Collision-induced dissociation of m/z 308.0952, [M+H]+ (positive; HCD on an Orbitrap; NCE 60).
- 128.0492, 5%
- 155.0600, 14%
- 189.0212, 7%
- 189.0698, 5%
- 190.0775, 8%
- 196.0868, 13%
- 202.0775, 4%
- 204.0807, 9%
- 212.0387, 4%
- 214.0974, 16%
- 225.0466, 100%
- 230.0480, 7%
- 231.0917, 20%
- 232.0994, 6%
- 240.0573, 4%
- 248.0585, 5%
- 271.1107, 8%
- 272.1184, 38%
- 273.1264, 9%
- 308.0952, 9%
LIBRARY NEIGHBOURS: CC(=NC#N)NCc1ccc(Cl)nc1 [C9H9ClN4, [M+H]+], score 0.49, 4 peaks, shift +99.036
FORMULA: C18H14ClN3
RDBE: 13
SMILES: Cc1nnc2n1-c1ccccc1C(c1ccc(Cl)cc1)=CC2
